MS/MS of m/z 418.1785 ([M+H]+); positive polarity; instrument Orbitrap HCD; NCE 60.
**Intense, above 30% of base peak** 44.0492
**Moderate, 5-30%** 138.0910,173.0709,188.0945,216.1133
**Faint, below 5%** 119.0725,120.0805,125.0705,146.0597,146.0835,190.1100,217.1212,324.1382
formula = C21H27N3O4S
smiles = CCCS(=O)(=O)N1CCc2ccc(NC(=O)NCCOc3ccccc3)cc2C1
